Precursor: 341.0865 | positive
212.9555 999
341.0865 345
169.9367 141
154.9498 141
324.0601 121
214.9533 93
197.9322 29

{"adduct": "[M+H]+", "formula": "C15H21BrN2O2", "fragments": "212.9555 C8H6BrO2+; 169.9367 C6H3BrO+; 154.9498 C6H4Br+", "name": "1-[1-(4-bromo-2-methoxybenzoyl)piperidin-3-yl]ethan-1-amine", "smiles": "COc1cc(Br)ccc1C(=O)N1CCCC(C(C)N)C1", "instrument": "Bruker timsTOF Pro 2", "collision_energy": "stepped 20/40/60 eV", "ccs": "172.6"}
